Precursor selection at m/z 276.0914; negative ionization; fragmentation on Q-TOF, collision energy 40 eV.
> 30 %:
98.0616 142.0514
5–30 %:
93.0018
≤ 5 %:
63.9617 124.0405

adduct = [M-H]-
candidate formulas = C11H19NO5S (+1.0 ppm), C13H21Cl2NO (-4.8 ppm), C7H18F2N3O4P (-5.9 ppm), C12H20FNOS2 (+5.9 ppm), C11H16FNO6 (+9.1 ppm); 27 CHNOPSFCl formulas within 10 ppm
formula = C11H19NO5S
groups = carboxylic acid; amide; sulfone
smiles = CCS(=O)(=O)CC(C)N(C)C(=O)C1CC1C(=O)O
name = 2-{[1-(ethanesulfonyl)propan-2-yl](methyl)carbamoyl}cyclopropane-1-carboxylic acid
